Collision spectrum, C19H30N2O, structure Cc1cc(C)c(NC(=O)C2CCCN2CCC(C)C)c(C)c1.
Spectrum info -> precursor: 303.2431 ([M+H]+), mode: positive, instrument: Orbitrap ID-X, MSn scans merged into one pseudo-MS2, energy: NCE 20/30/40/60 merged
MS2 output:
**dominant, above 30% of base peak** 140.1431	84.0805	303.2431	70.0650
**intermediate, 5-30%** 43.0542	41.0386
**minor, below 5%** 55.0542
